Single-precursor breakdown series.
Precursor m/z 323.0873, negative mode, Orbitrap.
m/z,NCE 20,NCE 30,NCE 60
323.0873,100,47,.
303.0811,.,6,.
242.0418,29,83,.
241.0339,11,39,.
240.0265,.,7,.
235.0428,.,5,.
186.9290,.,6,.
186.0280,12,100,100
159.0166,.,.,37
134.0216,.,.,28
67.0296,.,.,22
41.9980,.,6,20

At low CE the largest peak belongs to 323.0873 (C13H10F3N6O-); by high CE, 186.0280 (C7H3F3N3-) is largest.
ADDUCT: [M-H]-
FRAGMENTS: 242.0418 C9H5F3N4O-; 241.0339 C9H4F3N4O-; 186.0280 C7H3F3N3-; 67.0296 C3H3N2-; 41.9980 CNO-
FORMULA: C13H11F3N6O
SMILES: O=C(Cn1ccnc1)NCc1nnc2cc(C(F)(F)F)ccn12
